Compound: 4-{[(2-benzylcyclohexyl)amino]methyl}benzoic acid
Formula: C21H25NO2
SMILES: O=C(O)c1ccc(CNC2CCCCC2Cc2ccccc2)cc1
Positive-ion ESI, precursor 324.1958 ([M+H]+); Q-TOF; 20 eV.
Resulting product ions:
**above 30% of base peak** 324.1962 [C21H26NO2+]	152.0710 [C8H10NO2+]	91.0547 [C7H7+]	135.0444 [C8H7O2+]
**5-30%** 105.0704 [C8H9+]	173.1329 [C13H17+]	95.0861 [C7H11+]
**below 5%** 81.0705 [C6H9+]
Collision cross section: 179.2
